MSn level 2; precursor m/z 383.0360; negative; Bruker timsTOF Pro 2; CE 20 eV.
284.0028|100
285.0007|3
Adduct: [M+HCOO]-
Candidate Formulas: C12H13F3N2O2S2 (+2.2 ppm), C9H12ClF5N4S (-4.0 ppm), C13H14F3O3PS (+7.3 ppm); 124 CHNOPSFCl formulas within 10 ppm
Formula: C12H13F3N2O2S2
Fragments: 284.0028 C9H9F3NO2S2-
Smiles: CSc1ccc(S(=O)(=O)N(CCC#N)CC(F)(F)F)cc1
